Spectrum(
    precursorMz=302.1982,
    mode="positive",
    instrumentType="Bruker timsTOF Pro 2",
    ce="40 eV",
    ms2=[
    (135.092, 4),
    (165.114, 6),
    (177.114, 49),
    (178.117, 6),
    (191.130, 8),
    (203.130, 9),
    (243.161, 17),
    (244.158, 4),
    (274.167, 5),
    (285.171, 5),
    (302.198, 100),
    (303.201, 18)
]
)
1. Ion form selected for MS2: [M+H]+
2. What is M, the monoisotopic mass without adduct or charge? 301.1903
3. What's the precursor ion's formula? C16H24N5O+
4. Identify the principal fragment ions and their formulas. 243.161 C14H19N4+; 203.130 C11H15N4+; 177.114 C9H13N4+
5. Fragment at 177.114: C9H13N4+
6. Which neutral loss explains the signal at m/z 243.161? C2H5NO
7. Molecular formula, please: C16H23N5O
8. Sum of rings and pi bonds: 8
9. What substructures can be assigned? lactam; piperidine; pyrimidine
10. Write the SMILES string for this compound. Nc1nc2c(c(N3CCC4NC(=O)CCC4C3)n1)CCCC2
